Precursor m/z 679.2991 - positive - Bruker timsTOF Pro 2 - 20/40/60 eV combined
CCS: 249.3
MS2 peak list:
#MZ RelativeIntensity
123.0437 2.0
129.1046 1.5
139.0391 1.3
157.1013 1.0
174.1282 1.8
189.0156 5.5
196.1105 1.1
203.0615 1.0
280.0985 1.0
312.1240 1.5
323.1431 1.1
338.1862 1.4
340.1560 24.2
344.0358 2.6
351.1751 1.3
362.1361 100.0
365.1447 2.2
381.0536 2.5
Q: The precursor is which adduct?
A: [2M+H]+
Q: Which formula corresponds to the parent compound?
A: C20H21NO4
Q: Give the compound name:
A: 2-(3-{3-azatricyclo[7.3.1.0,5,13]trideca-1(13),9,11-triene-3-carbonyl}-4-methylfuran-2-yl)acetic acid
Q: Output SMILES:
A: Cc1coc(CC(=O)O)c1C(=O)N1Cc2cccc3c2C(CCC3)C1
